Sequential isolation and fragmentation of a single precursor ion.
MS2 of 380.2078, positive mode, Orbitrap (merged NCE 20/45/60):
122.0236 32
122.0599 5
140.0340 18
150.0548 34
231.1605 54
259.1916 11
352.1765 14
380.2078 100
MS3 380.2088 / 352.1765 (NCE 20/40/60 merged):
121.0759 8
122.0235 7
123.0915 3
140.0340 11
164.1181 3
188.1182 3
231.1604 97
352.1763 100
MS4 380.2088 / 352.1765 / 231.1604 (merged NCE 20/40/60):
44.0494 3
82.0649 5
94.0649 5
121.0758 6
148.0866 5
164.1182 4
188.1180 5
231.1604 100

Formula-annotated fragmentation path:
C21H26N5O2+, minus C2H4 gives C19H22N5O2+, minus C6H3NO2 gives C13H19N4+
1. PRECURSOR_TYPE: [M+H]+
2. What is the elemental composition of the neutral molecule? C21H25N5O2
3. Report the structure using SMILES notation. CCOc1ncccc1C(=O)N1CC2CN(c3ccc(C4CC4)nn3)CC2C1
